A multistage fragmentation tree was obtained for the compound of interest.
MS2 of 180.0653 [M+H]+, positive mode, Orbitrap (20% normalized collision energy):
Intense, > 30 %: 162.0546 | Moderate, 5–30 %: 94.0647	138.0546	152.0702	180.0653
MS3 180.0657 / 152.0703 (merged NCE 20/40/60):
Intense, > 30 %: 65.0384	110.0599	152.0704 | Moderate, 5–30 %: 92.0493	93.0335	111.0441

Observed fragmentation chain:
C9H10NO3+, minus CO gives C8H10NO2+
Question: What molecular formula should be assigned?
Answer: C9H9NO3
Question: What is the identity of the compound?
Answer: 3-Acetamidobenzoic acid
Question: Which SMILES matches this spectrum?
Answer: CC(=O)Nc1cccc(C(=O)O)c1
